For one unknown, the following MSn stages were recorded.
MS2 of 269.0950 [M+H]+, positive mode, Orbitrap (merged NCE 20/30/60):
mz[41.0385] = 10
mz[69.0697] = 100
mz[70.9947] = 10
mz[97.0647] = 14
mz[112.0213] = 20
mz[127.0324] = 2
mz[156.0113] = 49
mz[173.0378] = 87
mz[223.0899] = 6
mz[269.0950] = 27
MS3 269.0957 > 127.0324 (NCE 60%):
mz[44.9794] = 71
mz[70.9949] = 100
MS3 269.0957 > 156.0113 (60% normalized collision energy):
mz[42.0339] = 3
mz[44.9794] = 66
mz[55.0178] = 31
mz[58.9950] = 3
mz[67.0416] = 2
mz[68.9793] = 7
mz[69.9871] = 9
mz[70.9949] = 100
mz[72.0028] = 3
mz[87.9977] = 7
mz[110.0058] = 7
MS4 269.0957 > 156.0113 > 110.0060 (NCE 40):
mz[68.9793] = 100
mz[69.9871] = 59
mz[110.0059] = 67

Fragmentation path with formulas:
C12H17N2O3S+ -(C7H10O3)-> C5H7N2S+
C12H17N2O3S+ -(C6H11NO)-> C6H6NO2S+ -(CH2O2)-> C5H4NS+
Which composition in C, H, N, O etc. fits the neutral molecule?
C12H16N2O3S
Give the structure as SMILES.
C1(C(=O)NCc2nc(CC(=O)O)cs2)CCCC1
